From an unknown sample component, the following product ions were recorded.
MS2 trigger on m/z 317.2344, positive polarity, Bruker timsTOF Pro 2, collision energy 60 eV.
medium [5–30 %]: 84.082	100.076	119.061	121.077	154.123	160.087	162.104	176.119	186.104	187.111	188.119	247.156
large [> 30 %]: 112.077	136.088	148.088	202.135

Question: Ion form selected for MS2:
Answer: [M+H]+
Question: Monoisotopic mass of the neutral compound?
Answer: 316.2263
Question: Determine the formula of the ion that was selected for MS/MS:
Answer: C18H29N4O+
Question: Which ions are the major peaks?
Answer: 148.088 C8H10N3+, 136.088 C7H10N3+, 112.077 C6H10NO+
Question: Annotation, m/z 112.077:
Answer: C6H10NO+
Question: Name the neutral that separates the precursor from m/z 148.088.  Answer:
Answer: C10H19NO
Question: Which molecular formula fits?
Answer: C18H28N4O
Question: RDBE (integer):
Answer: 7
Question: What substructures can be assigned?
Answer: tertiary amine; aniline nitrogen; morpholine; pyrrolidine; pyrimidine
Question: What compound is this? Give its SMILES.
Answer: C1CN(C2CN(c3cc(C)nc(C4CCC4)n3)CC2C)CCO1
